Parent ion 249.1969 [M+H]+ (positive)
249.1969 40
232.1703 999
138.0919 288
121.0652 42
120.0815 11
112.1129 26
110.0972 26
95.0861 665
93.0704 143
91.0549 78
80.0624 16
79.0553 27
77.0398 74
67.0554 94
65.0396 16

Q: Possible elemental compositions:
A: C12H25FN2O2 (-1.5 ppm), C15H24N2O (+3.1 ppm), C13H29O2P (-3.6 ppm), C14H29ClO (-4.3 ppm), C8H21FN8 (+9.3 ppm)
Q: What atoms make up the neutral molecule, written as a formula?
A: C15H24N2O
Q: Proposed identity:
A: 6-amino-N-(cyclohept-4-en-1-yl)bicyclo[3.2.0]heptane-3-carboxamide
Q: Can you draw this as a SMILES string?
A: C1C(C(=O)NC2CCC=CCC2)CC2CC(N)C12
Q: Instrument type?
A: Bruker timsTOF Pro 2
Q: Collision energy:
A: 20/40/60 eV combined
